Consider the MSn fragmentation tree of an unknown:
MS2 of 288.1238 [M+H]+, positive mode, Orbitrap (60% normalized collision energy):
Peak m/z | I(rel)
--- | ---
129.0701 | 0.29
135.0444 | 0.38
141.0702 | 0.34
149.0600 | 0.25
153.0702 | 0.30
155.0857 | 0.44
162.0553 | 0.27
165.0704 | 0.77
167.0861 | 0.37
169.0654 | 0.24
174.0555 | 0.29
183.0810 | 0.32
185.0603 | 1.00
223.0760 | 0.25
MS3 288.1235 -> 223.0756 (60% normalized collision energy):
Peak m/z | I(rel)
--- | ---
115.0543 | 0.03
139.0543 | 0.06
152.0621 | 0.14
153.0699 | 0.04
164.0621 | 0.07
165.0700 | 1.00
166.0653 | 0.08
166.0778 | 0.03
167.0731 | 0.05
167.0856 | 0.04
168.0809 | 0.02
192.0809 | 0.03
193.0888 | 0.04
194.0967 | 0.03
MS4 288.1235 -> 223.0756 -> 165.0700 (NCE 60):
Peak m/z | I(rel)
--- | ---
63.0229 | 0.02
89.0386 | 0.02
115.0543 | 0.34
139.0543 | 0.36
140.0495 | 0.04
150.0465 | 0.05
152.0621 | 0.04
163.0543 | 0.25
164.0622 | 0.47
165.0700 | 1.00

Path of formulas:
C16H18NO4+ -(CH7NO2)-> C15H11O2+ -(C2H2O2)-> C13H9+
Q: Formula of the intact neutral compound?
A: C16H17NO4
Q: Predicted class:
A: Organoheterocyclic compounds > Benzazepines
Q: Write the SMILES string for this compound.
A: OC1C=C2C3CN(Cc4cc5c(cc43)OCO5)C2CC1O
Q: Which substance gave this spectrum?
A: Hippagine
Q: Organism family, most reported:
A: Amaryllidaceae
